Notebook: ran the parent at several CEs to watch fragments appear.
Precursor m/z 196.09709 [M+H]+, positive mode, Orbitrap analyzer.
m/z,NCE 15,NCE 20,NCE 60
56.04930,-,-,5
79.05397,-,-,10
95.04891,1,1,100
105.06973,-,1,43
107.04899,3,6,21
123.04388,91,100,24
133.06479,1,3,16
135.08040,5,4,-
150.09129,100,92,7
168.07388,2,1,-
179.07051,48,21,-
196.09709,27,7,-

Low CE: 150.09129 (C9H12NO+) most intense. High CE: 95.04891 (C6H7O+) most intense.
Exercise: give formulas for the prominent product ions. 179.07051 C10H11O3+, 150.09129 C9H12NO+, 133.06479 C9H9O+, 107.04899 C7H7O+, 105.06973 C8H9+, 95.04891 C6H7O+. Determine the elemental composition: C10H13NO3. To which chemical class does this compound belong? Phenylpropanoids and polyketides > Phenylpropanoic acids. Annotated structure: CC(N)(Cc1ccc(O)cc1)C(=O)O. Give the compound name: Metyrosine.
